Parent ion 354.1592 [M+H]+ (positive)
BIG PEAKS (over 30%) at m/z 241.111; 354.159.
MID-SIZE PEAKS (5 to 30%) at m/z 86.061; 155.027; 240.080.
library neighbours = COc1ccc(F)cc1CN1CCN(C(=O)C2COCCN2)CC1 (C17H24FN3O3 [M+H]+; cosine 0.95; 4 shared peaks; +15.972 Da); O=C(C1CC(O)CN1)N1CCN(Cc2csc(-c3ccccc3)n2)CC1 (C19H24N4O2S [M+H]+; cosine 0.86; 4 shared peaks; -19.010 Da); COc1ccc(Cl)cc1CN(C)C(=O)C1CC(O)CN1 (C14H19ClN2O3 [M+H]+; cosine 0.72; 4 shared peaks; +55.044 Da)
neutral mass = 353.1506
formula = C17H24ClN3O3
precursor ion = C17H25ClN3O3+
fragments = 241.111 C12H18ClN2O+; 155.027 C8H8ClO+; 86.061 C4H8NO+
smiles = C1CN(C(=O)C2COCCN2)CCN1Cc1cc(Cl)ccc1OC
instrument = Bruker timsTOF Pro 2
collision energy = 20 eV
